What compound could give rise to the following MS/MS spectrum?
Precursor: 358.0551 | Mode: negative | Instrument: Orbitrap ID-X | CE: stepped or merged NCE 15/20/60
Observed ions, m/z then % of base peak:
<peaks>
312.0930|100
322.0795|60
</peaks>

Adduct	[M+Cl]-
Formula	C15H18ClN3OS
Smiles	CNC1CCCN(C(=O)c2c[nH]cc2-c2ccc(Cl)s2)C1
